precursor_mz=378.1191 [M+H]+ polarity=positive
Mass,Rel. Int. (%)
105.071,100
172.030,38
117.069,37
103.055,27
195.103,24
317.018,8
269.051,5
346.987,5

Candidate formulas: C19H23NO3S2 (-0.3 ppm), C13H20ClN5O6 (+4.3 ppm), C13H28ClNO5S2 (+5.5 ppm), C15H21ClFN3O5 (-9.4 ppm); 117 CHNOPSFCl formulas within 10 ppm
What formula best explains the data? C19H23NO3S2
Annotate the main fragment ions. 117.069 C9H9+, 105.071 C8H9+, 103.055 C8H7+
What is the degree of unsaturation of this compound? 9
Proposed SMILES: O=S1(=O)CCC(N(Cc2ccc(C(C)C)cc2)C(=O)c2cccs2)C1
MS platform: Bruker timsTOF Pro 2
Which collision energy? 60 eV
CCS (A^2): 202.3
